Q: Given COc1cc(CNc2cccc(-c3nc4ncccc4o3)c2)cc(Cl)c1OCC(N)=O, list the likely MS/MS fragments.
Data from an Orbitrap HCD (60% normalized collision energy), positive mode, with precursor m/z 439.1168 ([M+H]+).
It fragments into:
153.010   30; 170.037   30; 171.021   851; 184.063   233; 195.055   26; 198.079   452; 211.074   999; 212.082   130; 222.066   38; 224.082   81; 225.090   910; 394.095   56
